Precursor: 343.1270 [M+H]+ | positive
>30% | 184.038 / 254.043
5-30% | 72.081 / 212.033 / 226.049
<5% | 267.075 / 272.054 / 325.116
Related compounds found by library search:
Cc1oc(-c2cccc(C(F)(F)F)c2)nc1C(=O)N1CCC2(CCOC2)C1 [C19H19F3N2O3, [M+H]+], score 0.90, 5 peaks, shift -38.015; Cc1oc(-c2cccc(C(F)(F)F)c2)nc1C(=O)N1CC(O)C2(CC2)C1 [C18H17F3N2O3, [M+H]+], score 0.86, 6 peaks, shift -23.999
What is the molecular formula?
C16H17F3N2O3
What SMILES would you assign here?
Cc1oc(-c2cccc(C(F)(F)F)c2)nc1C(=O)N(C)C(C)CO
Instrument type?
Bruker timsTOF Pro 2
Energy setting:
40 eV
CCS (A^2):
180.2
